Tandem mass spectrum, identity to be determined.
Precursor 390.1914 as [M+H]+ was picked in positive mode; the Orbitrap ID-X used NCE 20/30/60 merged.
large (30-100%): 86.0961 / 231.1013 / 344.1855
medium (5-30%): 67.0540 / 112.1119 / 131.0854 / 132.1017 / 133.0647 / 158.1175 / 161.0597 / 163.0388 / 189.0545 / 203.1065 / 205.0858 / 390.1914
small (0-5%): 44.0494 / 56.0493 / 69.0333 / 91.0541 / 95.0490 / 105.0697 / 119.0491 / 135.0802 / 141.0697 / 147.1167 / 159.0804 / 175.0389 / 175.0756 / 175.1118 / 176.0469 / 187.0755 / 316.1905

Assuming [M+H]+, what neutral mass results? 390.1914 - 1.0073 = 389.1841 Da.
With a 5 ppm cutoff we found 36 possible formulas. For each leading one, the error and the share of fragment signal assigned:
C12H29FN5O6P +0.4 ppm, 76%
C21H27NO6 +0.7 ppm, 100%
C11H25F2N7O6 +1.8 ppm, 79%
C13H30F2N5O2PS +3.9 ppm, 75%
On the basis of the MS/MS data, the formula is C21H27NO6 (+0.7 ppm; 9 rings and double bonds).
Assign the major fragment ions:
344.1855 C20H26NO4+, loss of formic acid (or H2O + CO) (CH2O2)
231.1013 C14H15O3+, loss of C7H13NO3
205.0858 C12H13O3+, loss of C9H15NO3
189.0545 C11H9O3+, loss of C10H19NO3
86.0961 C5H12N+, loss of C16H16O6; leucine/isoleucine immonium
Result: (2S)-4-methyl-2-(2-((2-oxo-4-propyl-2H-chromen-7-yl)oxy)propanamido)pentanoic acid | C21H27NO6 | CCCc1cc(=O)oc2cc(OC(C)C(=O)NC(CC(C)C)C(=O)O)ccc12
Chemotaxonomic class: Carboxylic acids and derivatives
